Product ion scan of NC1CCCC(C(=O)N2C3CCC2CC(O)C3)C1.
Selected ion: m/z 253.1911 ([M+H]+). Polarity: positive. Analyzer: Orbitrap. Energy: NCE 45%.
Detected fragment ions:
81.0698 7 (C6H9+); 83.0855 9 (C6H11+); 84.0808 3 (C5H10N+); 93.0698 10 (C7H9+); 98.0964 3 (C6H12N+); 126.0913 33 (C7H12NO+)
128.1069 100 (C7H14NO+); 236.1648 5 (C14H22NO2+)
